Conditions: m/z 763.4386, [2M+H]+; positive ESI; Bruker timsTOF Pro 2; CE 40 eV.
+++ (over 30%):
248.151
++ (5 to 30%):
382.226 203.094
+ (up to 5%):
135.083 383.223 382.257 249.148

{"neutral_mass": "381.2165", "formula": "C21H27N5O2", "fragments": "248.151 C12H18N5O+, 203.094 C10H11N4O+", "smiles": "CCN(C(=O)c1cc(-c2c(C)nn(C)c2C)n[nH]1)C(C)c1cccc(OC)c1"}
